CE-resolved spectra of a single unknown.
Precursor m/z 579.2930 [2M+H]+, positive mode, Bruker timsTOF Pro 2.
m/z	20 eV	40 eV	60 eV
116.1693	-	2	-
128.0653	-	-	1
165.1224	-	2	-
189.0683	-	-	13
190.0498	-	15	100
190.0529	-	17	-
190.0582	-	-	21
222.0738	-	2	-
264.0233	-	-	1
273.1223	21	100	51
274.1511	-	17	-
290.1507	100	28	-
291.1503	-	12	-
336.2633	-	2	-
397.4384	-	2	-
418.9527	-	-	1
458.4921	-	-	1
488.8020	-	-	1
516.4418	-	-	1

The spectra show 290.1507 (C15H20N3O3+) as the strongest signal at low energy, with 190.0498 (C10H8NO3+) taking its place at high energy.
- Which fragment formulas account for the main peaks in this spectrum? 290.1507 C15H20N3O3+, 273.1223 C15H17N2O3+, 190.0498 C10H8NO3+
- Best-fit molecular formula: C15H19N3O3
- SMILES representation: NCC(NC(=O)c1ccc(N2CCOC2=O)cc1)C1CC1
